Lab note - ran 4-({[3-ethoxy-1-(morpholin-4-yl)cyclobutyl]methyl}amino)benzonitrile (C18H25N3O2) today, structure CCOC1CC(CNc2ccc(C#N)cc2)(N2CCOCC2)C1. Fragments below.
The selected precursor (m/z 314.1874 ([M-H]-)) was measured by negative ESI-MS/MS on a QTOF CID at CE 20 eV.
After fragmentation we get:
m/z (Th)	Height	ion
117.0455	5	C7H5N2-
181.0770	4	C12H9N2-
185.1072	2	C12H13N2-
199.0869	3	C12H11N2O-
223.1112	3
238.1356	8	C15H16N3-
268.1455	80	C16H18N3O-
314.1874	100	C18H24N3O2-
Collision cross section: 186.0
